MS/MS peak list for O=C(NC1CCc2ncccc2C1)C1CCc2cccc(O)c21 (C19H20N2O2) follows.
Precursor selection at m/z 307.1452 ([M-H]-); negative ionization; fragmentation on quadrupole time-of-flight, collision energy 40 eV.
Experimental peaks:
mz <- c(131.0497, 133.0666, 159.0455, 160.0916, 176.0694)
intensity <- c(25, 25, 100, 4, 22)
Ion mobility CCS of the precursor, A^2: 197.6
